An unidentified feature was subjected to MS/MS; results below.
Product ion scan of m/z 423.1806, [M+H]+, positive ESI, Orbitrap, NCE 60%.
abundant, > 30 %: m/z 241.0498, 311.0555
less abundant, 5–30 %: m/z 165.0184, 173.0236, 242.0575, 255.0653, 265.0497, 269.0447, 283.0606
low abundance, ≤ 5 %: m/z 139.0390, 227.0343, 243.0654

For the [M+H]+ case the neutral comes to 423.1806 - 1.0073 = 422.1733 Da.
How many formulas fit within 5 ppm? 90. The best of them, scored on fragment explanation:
C16H28F2N6OS2 -0.2 ppm, 96%
C18H26N6O4S -0.7 ppm, 93%
C25H26O6 +0.9 ppm, 100%
C14H30F3N4O3PS +1.2 ppm, 91%
C23H28F2O3S +1.4 ppm, 100%
Tied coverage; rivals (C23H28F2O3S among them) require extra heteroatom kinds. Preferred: C25H26O6, +0.9 ppm, RDBE 13.
Major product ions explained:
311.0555 C17H11O6+, loss of C8H16
283.0606 C16H11O5+, loss of C9H16O
269.0447 C15H9O5+, loss of C10H18O
265.0497 C16H9O4+, loss of C9H18O2
255.0653 C15H11O4+, loss of C10H16O2
243.0654 C14H11O4+, loss of C11H16O2
242.0575 C14H10O4+, loss of C11H17O2
241.0498 C14H9O4+, loss of C11H18O2
Q: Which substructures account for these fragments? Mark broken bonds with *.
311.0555 *Cc1c(-c2ccc(O)cc2O)oc2c(C*)c(O)cc(O)c2c1=O
Spectrum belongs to Mulberrin (C25H26O6); structure given as CC(C)=CCc1c(-c2ccc(O)cc2O)oc2c(CC=C(C)C)c(O)cc(O)c2c1=O.
Has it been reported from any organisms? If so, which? Morus alba, Artocarpus heterophyllus and 8 more
